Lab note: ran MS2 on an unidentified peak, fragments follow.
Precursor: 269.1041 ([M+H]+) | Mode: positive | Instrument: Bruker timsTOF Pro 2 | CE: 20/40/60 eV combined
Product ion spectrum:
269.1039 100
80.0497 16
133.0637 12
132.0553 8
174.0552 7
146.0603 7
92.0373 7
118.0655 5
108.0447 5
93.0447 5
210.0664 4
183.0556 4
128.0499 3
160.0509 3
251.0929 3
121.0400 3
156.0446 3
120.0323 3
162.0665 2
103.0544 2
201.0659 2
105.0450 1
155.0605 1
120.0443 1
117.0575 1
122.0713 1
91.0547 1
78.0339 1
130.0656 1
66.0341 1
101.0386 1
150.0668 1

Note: [M+H]+ assumed; M = 269.1041 - 1.0073 = 268.0968 Da.
10 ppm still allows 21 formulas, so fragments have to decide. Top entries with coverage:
C11H13FN4O3 -1.3 ppm, 79%
C14H12N4O2 +3.0 ppm, 93%
C9H13ClN8 +6.2 ppm, 80%
C11H16N4O2S -9.6 ppm, 79%
C9H13ClN8 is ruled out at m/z 251.0929, a fragment that C14H12N4O2 explains as C14H11N4O+.
Fragment-based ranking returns C14H12N4O2; error = +3.0 ppm, RDBE = 11.
Sub-formulas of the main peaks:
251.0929 C14H11N4O+, loss of water (H2O)
160.0509 C8H6N3O+, loss of C6H7NO
132.0553 C7H6N3+, loss of C7H7NO2
108.0447 C6H6NO+, loss of C8H7N3O
80.0497 C5H6N+, loss of C9H7N3O2
Result: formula C14H12N4O2, SMILES Cc1nnc2ccc(C(=O)Nc3ccccc3O)cn12
